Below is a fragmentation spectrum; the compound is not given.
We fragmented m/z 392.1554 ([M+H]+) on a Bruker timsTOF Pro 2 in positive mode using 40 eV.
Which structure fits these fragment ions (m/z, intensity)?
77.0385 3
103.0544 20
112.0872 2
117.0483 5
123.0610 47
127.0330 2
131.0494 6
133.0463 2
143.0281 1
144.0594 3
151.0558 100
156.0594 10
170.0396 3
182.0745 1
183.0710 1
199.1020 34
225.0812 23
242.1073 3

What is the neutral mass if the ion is [M+H]+? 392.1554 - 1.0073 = 391.1481 Da.
Elemental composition C18H22FN5O2S (+0.8 ppm, RDBE 10), picked from 113 formulas within 10 ppm.
Fragment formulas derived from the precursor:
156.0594 C6H10N3S+, loss of C12H13FN2O2
151.0558 C9H8FO+, loss of C9H15N5OS
144.0594 C5H10N3S+, loss of C13H13FN2O2
131.0494 C9H7O+, loss of C9H16FN5OS
123.0610 C8H8F+, loss of C10H15N5O2S
103.0544 C8H7+, loss of C10H16FN5O2S
The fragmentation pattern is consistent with CCc1nsc(N2CCN(C(=O)NC3CCOc4c(F)cccc43)CC2)n1, formula C18H22FN5O2S.
Any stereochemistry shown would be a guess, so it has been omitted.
